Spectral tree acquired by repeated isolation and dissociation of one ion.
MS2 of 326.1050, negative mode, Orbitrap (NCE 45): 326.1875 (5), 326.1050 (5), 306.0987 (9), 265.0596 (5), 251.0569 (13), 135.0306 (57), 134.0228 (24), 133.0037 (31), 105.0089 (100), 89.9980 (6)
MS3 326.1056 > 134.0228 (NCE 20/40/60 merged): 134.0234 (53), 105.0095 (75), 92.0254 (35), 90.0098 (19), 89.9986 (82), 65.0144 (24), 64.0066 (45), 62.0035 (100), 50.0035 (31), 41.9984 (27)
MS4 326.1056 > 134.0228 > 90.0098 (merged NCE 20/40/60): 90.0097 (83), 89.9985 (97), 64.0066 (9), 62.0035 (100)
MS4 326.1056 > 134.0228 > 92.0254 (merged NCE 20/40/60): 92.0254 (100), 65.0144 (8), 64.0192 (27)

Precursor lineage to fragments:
C16H13FN5O2- -(C11H11FNO)-> C5H2N4O- -(CH2NO)-> C4N3-
C16H13FN5O2- -(C11H11FNO)-> C5H2N4O- -(CNO)-> C4H2N3-
Q: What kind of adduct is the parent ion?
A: [M-H]-
Q: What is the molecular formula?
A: C16H14FN5O2
Q: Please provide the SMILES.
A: O=C(c1[nH]nc2nc[nH]c(=O)c12)N(Cc1ccccc1F)C1CC1
